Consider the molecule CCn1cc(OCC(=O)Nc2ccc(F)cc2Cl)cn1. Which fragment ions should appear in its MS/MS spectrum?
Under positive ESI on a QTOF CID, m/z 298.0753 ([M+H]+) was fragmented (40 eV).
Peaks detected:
69.046 (4, C3H5N2+), 84.033 (6, C3H4N2O+), 85.040 (5, C3H5N2O+), 95.029 (4, C6H4F+), 97.041 (17), 113.071 (17, C5H9N2O+), 122.041 (4, C7H5FN+), 123.049 (8, C7H6FN+), 124.056 (15, C7H7FN+), 125.072 (12), 146.017 (3, C6H6ClFN+), 151.043 (13), 152.051 (100, C8H7FNO+), 158.017 (39, C7H6ClFN+), 186.012 (5, C8H6ClFNO+)
CCS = 171.6
